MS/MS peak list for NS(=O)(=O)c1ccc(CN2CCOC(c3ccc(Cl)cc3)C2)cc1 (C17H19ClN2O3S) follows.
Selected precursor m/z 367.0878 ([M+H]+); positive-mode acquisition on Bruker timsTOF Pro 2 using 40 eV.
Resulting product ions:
Peak m/z | 77.039 | 106.065 | 107.049 | 139.031 | 166.042 | 170.028 | 197.060 | 198.068
RA | 3 | 100 | 27 | 2 | 6 | 18 | 3 | 3
ann | C6H5+ | C7H8N+ | C7H7O+ | C8H8Cl+ | C9H9ClN+ | C7H8NO2S+ | - | C10H13ClNO+
